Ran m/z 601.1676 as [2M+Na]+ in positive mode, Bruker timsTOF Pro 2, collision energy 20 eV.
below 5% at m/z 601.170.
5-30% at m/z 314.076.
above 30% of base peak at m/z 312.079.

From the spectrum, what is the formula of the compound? C14H15N3O2S. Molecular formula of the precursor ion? C28H30N6NaO4S2+.
